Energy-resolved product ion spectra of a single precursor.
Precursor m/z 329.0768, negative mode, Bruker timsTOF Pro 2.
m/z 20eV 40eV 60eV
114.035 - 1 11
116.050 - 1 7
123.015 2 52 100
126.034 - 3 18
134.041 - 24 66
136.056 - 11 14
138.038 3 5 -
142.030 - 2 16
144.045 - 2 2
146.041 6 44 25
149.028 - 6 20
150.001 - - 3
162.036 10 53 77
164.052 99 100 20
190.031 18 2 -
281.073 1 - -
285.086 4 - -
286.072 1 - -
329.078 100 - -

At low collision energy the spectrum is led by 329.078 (C17H14FN2O2S-); at high energy, 123.015 (C6H5NS-) takes over.
Ion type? [M-H]-
Which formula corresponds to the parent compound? C17H15FN2O2S
Output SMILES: CSc1ccccc1NC(=O)C1CC(=O)Nc2cc(F)ccc21
